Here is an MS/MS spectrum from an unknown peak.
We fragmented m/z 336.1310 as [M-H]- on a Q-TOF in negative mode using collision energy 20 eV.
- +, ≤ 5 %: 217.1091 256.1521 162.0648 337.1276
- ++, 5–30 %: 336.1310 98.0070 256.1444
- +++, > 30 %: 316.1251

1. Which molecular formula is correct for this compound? C15H20FN5OS
2. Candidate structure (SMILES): Cc1nscc1C(=O)NCC1CC(F)CN1Cc1nccn1C
